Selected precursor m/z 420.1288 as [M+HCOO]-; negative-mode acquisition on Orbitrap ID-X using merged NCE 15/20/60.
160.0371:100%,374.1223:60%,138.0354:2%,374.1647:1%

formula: C18H16F3N5O
fragments: 374.1223 C18H15F3N5O-
rdbe: 12
smiles: Cn1nc(-c2cccnc2)cc1CNC(=O)Nc1ccc(C(F)(F)F)cc1
